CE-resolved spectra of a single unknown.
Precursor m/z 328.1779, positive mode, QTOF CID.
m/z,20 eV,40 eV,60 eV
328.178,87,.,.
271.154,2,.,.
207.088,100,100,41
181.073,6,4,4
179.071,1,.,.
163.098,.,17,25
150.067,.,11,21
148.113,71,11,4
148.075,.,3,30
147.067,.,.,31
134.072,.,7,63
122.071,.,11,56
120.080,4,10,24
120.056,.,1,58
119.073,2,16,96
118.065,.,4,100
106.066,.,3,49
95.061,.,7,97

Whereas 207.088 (C9H11N4O2+) is the most intense fragment under gentle conditions, 118.065 (C8H8N+) prevails under harsh ones.
1. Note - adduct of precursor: [M+H]+
2. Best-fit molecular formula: C17H21N5O2
3. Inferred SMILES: CCc1ccccc1NCCn1cnc2c1c(=O)n(C)c(=O)n2C
